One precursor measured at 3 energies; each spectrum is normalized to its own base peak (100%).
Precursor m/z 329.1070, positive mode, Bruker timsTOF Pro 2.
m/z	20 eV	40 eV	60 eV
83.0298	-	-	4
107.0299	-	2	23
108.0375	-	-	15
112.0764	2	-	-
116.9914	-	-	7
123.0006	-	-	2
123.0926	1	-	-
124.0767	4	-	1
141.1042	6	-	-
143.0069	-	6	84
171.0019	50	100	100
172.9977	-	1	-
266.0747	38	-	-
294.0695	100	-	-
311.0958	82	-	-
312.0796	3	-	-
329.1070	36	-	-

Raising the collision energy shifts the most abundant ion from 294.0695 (C15H14ClFNO2+) to 171.0019 (C8H5ClFO+).
Q: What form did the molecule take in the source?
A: [M+H]+
Q: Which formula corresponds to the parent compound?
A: C15H18ClFN2O3
Q: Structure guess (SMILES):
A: Cc1ccc(C(=O)N2CCCC(O)(CC(N)=O)C2)c(F)c1Cl
